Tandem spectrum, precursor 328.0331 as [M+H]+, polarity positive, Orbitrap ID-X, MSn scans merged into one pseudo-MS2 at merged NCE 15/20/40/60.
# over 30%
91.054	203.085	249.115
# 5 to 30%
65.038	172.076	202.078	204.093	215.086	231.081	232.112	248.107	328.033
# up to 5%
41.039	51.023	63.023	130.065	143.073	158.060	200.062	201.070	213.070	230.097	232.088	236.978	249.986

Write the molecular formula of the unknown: C17H14BrNO. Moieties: aniline nitrogen, benzene ring, aryl bromide. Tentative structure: Nc1cc2ccc(Br)cc2cc1OCc1ccccc1. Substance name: 6-BROMO-3-(PHENYLMETHOXY)-2-NAPHTHALENAMINE.
